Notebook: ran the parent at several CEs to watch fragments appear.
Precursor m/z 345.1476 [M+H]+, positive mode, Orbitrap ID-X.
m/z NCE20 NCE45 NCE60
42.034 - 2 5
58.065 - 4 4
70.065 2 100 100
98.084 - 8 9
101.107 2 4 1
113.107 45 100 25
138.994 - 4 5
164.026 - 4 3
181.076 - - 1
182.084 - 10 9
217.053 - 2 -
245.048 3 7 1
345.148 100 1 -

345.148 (C18H22ClN4O+) rules the low-energy spectrum, and 70.065 (C4H8N+) rules the high-energy one.
Q: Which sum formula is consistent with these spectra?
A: C18H21ClN4O
Q: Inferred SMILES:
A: CN1CCN(CC(C#N)Cc2cc(-c3ccccc3Cl)on2)CC1
